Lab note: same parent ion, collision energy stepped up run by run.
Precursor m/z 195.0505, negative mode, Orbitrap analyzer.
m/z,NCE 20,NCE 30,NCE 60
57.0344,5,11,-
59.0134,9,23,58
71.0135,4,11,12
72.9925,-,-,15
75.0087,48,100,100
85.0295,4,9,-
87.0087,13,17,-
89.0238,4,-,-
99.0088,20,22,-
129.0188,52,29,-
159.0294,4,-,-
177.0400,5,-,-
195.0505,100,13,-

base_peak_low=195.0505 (C6H11O7-); base_peak_high=75.0087 (C2H3O3-)
PRECURSOR_TYPE: [M-H]-. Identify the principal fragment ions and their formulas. 129.0188 C5H5O4-, 99.0088 C4H3O3-, 87.0087 C3H3O3-, 75.0087 C2H3O3-, 72.9925 C2HO3-, 71.0135 C3H3O2-, 59.0134 C2H3O2-, 57.0344 C3H5O-. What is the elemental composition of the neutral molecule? C6H12O7. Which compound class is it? Carbohydrates and carbohydrate conjugates. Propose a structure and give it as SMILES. C(O)C(O)C(O)C(O)C(O)C(=O)O. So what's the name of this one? gluconic acid.
